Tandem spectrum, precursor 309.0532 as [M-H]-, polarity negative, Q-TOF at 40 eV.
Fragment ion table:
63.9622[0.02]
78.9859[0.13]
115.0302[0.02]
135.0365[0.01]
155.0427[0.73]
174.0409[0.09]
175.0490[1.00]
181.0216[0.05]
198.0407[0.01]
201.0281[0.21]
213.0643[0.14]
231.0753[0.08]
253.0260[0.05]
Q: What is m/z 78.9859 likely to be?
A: CH3O2S-
Q: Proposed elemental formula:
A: C11H13F3N2O3S
Q: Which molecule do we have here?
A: N-[2-methanesulfonamido-5-(trifluoromethyl)phenyl]propanamide
Q: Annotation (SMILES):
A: CCC(=O)Nc1cc(C(F)(F)F)ccc1NS(C)(=O)=O
